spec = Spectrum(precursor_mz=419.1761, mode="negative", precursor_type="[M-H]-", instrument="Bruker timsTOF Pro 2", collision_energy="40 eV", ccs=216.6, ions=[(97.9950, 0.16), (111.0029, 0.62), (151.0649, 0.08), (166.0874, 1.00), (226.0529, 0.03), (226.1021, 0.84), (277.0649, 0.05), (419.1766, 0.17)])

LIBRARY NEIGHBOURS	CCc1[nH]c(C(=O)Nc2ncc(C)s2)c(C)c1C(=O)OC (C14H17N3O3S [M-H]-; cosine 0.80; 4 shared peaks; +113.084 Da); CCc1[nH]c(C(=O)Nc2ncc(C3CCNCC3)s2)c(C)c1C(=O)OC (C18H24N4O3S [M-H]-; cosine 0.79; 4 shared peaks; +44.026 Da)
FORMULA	C20H28N4O4S
GROUPS	ester; amide; methoxy; tertiary amine; morpholine; thiazole
SMILES	CCc1[nH]c(C(=O)Nc2nc(CN3CC(C)OC(C)C3)cs2)c(C)c1C(=O)OC
